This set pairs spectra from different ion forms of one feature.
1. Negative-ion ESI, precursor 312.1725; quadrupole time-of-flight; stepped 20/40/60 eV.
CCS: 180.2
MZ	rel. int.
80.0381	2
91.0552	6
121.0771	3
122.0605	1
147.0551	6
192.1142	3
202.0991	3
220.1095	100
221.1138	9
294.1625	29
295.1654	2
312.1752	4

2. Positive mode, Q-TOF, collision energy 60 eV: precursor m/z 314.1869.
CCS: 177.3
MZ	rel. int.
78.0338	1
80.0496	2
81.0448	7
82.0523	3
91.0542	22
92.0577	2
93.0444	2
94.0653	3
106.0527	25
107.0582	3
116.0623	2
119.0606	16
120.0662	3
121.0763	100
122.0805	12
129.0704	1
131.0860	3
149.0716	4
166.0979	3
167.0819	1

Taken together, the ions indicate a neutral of 313.1798 from 312.1725 as [M-H]-, 313.1796 from 314.1869 as [M+H]+.
Based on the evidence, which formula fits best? C18H23N3O2
Key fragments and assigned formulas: from the [M-H]- precursor, 294.1625 C18H20N3O-, 220.1095 C11H14N3O2-, 147.0551 C8H7N2O-, 121.0771 C7H9N2-, 91.0552 C7H7-
Resolved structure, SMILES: CC(NC(=O)C1CCn2ccnc2C1)C(O)Cc1ccccc1
